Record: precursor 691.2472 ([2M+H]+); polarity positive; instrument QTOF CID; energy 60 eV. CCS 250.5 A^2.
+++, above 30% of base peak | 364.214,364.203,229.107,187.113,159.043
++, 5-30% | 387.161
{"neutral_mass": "345.1188", "formula": "C16H18F3NO4", "smiles": "c1ccc(CC(=O)N(CC(=O)O)C2CCOCC2)c(C(F)(F)F)c1"}
